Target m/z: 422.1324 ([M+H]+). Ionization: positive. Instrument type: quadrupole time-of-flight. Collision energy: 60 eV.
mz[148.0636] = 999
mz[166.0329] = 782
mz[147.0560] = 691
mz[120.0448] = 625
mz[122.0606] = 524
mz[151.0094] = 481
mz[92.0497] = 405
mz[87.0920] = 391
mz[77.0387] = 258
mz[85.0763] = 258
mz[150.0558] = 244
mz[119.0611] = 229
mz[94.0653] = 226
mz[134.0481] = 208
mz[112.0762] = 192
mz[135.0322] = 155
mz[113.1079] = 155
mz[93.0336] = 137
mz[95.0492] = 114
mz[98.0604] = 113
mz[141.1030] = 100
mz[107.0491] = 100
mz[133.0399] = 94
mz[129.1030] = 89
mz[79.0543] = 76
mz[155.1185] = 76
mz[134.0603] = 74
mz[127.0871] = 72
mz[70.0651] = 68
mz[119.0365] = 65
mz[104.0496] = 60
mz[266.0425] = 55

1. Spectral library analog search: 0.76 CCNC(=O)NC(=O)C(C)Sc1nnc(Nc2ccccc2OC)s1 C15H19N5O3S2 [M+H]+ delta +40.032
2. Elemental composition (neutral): C18H23N5O3S2
3. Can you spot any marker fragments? 77.0387 = phenyl
4. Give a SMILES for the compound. COc1ccccc1Nc1nnc(SC(C)C(=O)N2CCN(C(C)=O)CC2)s1
5. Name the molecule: 1-(4-acetylpiperazin-1-yl)-2-({5-[(2-methoxyphenyl)amino]-1,3,4-thiadiazol-2-yl}sulfanyl)propan-1-one
